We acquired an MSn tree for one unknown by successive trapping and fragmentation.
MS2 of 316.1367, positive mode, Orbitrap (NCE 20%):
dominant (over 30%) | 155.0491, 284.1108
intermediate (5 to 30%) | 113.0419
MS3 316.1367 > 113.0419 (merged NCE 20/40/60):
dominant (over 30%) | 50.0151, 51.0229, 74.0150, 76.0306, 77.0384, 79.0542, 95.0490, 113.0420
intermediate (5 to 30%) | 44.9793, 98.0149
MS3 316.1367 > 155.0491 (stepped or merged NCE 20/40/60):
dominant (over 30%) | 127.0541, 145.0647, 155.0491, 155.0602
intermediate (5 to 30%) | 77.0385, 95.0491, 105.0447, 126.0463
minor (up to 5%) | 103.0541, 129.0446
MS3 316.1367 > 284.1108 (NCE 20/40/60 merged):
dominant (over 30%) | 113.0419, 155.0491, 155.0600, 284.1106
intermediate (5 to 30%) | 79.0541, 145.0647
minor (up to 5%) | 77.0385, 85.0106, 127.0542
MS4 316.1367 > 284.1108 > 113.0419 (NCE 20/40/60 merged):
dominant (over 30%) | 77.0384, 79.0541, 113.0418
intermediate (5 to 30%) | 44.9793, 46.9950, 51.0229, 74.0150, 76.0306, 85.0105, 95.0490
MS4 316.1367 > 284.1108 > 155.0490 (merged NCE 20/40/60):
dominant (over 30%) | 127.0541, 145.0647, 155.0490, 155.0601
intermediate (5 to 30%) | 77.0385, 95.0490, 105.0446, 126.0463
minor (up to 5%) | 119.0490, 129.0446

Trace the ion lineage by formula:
C18H22NO2S+ -(C12H13NO2)-> C6H9S+
C18H22NO2S+ -(C7H15NOS)-> C11H7O+
C18H22NO2S+ -(CH4O)-> C17H18NOS+ -(C11H9NO)-> C6H9S+
C18H22NO2S+ -(CH4O)-> C17H18NOS+ -(C6H11NS)-> C11H7O+
Adduct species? [M+H]+. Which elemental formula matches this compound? C18H21NO2S. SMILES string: COC1(CNC(=O)c2cccc3ccccc23)CCSCC1.
